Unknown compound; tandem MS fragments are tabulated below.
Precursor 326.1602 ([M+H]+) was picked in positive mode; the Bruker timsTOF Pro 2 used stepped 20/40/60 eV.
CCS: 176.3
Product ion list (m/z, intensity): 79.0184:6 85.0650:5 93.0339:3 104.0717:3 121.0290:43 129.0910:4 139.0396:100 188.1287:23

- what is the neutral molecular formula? C16H23NO6
- Propose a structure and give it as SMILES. Cc1oc(CN(C)C(=O)C(C)OCC2CCCO2)cc1C(=O)O
